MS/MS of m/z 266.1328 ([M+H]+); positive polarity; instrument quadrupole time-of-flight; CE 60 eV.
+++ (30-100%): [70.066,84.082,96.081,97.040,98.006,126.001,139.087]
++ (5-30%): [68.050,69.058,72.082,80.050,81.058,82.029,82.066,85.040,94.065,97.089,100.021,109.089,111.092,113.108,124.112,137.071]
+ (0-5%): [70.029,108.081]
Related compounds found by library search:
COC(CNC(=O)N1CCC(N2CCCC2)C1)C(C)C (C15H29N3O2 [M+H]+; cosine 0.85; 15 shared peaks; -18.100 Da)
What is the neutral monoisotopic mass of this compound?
265.1249
Which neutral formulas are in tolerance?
C13H19N3OS (+2.4 ppm), C12H24ClNOS (-4.5 ppm), C9H19N3O6 (-7.0 ppm), C15H20ClNO (+8.2 ppm); 15 CHNOPSFCl formulas within 10 ppm
Neutral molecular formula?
C13H19N3OS
What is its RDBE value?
6
Any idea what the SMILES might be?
C(=O)(Nc1ccsc1)N1CCC(N2CCCC2)C1
